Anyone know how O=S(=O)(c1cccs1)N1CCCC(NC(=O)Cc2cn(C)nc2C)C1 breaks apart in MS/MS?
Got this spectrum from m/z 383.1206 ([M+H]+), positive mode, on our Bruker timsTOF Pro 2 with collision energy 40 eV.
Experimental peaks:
- major (> 30 %): 109.0767 [C6H9N2+]
- moderate (5–30 %): 137.0718 [C7H9N2O+], 146.9576 [C4H3O2S2+], 175.9843 [C5H6NO2S2+], 230.0312 [C9H12NO2S2+]
CCS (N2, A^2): 179.9
